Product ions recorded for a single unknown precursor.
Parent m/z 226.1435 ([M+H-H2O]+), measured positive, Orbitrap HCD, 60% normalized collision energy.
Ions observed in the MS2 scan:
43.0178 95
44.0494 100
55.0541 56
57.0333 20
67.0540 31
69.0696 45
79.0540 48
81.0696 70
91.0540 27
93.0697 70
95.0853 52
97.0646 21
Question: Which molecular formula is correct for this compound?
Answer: C12H21NO4
Question: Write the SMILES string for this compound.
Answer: CC(=O)NC(C)C(=O)CCCCC(C)C(=O)O
Question: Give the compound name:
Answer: 8-acetamido-2-methyl-7-oxononanoic acid
